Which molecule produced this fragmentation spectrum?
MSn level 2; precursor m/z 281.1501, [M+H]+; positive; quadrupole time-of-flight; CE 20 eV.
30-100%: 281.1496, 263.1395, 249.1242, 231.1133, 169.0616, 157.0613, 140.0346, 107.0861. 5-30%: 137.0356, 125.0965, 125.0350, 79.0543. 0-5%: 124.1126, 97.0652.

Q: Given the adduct [M+H]+, what is the neutral mass? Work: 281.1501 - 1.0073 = 280.1428 Da.
We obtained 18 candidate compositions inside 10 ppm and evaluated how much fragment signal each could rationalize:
C14H20N2O4 +1.8 ppm, 89%
C12H22F2N2OS +2.6 ppm, 86%
C9H21ClN6O2 +4.9 ppm, 59%
C8H21N6O3P +5.5 ppm, 52%
C12H17FN6O -7.0 ppm, 15%
The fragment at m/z 125.0350 argues against C12H22F2N2OS, since only C14H20N2O4 gives a fit, namely C5H5N2O2+.
Formula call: C14H20N2O4 | +1.8 ppm | RDBE 6
Diagnostic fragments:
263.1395 C14H19N2O3+, loss of water (H2O)
249.1242 C13H17N2O3+, loss of methanol (CH4O)
169.0616 C7H9N2O3+, loss of C7H12O
157.0613 C6H9N2O3+, loss of C8H12O
140.0346 C6H6NO3+, loss of C8H15NO
Explained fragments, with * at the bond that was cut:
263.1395 *C1CCN(C(=O)c2conc2COC)C12CCCC2
249.1242 *Cc1nocc1C(=O)N1CCC(O)C12CCCC2
169.0616 *CN(*)C(=O)c1conc1COC
157.0613 *N(*)C(=O)c1conc1COC
Spectrum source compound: COCc1nocc1C(=O)N1CCC(O)C12CCCC2, C14H20N2O4.
